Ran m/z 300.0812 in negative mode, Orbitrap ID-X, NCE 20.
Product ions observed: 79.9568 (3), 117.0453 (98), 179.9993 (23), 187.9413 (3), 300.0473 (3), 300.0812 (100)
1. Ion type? [M-H]-
2. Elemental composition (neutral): C15H15N3O2S
3. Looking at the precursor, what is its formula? C15H14N3O2S-
4. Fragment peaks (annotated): 179.9993 C7H4N2O2S-; 117.0453 C7H5N2-
5. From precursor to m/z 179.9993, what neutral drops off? C8H10N
6. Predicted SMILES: Cc1ccc(C)c(NS(=O)(=O)c2c[nH]c3ncccc23)c1
7. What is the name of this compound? N-(2,5-dimethylphenyl)-1H-pyrrolo[2,3-b]pyridine-3-sulfonamide
